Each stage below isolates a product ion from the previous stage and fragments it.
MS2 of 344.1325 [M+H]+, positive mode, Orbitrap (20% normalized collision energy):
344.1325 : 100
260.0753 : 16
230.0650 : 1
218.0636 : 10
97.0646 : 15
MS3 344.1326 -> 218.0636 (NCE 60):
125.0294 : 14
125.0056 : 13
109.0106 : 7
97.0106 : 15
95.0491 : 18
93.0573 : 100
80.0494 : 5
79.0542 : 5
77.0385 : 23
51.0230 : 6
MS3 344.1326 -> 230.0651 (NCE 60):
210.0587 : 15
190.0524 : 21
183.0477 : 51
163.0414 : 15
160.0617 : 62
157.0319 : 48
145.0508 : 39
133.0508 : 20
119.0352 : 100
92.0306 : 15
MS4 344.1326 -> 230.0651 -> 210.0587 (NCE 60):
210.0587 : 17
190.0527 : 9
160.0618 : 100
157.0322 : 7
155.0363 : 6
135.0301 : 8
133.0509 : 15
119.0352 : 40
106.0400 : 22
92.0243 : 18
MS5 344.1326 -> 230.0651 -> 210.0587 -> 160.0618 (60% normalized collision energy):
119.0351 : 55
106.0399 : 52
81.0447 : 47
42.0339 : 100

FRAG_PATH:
C14H17F3N5O2+ -(C7H10O2)-> C7H7F3N5+
C14H17F3N5O2+ -(C6H10O2)-> C8H7F3N5+ -(FH)-> C8H6F2N5+ -(CF2)-> C7H6N5+
From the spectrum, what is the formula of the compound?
C14H16F3N5O2
Which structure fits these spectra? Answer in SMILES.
FC(F)(F)c1nc(N2CCOC3(CCCOC3)C2)c2[nH]cnc2n1
